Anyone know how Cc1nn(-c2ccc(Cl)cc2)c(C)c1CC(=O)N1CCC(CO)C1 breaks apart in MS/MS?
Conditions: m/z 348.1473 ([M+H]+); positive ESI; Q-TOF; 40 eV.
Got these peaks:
102.092:6 [C5H12NO+]
178.042:6
219.069:100 [C12H12ClN2+]
247.064:6 [C13H12ClN2O+]
348.148:11 [C18H23ClN3O2+]
